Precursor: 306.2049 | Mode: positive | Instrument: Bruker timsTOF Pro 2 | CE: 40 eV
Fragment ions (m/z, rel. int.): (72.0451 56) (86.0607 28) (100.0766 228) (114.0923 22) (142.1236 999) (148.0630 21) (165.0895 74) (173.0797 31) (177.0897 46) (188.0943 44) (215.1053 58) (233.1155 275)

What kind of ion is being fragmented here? [M+H]+. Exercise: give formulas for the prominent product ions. 233.1155 C10H13N6O+; 142.1236 C8H16NO+; 100.0766 C5H10NO+. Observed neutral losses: C4H11N (diethylamine) to 233.1155. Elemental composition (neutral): C14H23N7O. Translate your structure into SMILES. CCN(CC)C(=O)CCCNc1nc(N)c2cnn(C)c2n1.
